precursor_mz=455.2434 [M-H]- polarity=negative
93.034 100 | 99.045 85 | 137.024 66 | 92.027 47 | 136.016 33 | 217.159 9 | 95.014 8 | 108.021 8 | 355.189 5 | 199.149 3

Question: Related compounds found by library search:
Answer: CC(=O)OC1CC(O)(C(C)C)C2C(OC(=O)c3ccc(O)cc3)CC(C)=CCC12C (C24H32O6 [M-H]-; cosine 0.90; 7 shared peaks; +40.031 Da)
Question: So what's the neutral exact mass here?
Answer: 456.2512
Question: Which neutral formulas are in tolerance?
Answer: C27H36O6 (-1.1 ppm), C17H38Cl2N8O2 (+2.6 ppm), C20H41FN2O4S2 (+3.3 ppm), C14H34FN10O4P (+4.5 ppm); 58 CHNOPSFCl formulas within 5 ppm
Question: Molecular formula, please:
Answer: C27H36O6
Question: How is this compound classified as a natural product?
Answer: Terpenoids; Sesquiterpenoids; Daucane sesquiterpenoids
Question: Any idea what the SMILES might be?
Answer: CC=C(C)C(=O)OC1C=C(C)CC(OC(=O)c2ccc(O)cc2)C2C1(C)CCC2(O)C(C)C
Question: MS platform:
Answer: Orbitrap ID-X
Question: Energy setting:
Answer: 60% (normalized)
